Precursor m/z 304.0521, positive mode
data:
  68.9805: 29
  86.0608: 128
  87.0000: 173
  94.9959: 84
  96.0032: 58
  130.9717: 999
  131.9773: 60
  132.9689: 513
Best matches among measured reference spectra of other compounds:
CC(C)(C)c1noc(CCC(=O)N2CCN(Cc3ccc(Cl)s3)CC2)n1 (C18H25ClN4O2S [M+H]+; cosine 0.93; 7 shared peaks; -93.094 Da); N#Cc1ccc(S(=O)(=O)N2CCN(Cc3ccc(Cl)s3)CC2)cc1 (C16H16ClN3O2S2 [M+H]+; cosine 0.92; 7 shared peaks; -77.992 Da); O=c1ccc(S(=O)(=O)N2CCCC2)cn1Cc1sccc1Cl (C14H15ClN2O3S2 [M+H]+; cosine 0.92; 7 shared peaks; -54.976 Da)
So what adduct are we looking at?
[M+H]+
Candidate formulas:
C10H11F5NO2P (+0.2 ppm), C11H14ClN3O3S (+1.3 ppm), C9H16ClFNO5P (+3.2 ppm); 60 CHNOPSFCl formulas within 10 ppm
MolecularFormula:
C11H14ClN3O3S
Top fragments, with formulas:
130.9717 C5H4ClS+; 96.0032 C5H4S+; 94.9959 C5H3S+; 86.0608 C4H8NO+
Which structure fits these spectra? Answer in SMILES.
NC(=O)C1CN(C(=O)NCc2ccc(Cl)s2)CCO1
Which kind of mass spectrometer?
Bruker timsTOF Pro 2
CE:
60 eV
Collision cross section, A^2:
163.6
